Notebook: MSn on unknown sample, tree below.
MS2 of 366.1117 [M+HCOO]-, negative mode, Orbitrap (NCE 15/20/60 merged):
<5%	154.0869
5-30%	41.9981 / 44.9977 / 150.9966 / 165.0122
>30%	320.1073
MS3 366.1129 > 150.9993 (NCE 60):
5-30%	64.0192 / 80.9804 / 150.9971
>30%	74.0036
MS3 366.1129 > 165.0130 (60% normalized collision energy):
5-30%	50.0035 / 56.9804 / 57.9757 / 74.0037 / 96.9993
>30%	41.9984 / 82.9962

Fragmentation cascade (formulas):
C16H20N3O5S- -(C9H15NO4)-> C7H5N2OS-
1. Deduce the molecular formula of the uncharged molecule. C15H19N3O3S
2. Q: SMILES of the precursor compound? C1(O)(CNC(=O)Cn2cnc3sccc3c2=O)CCCCC1
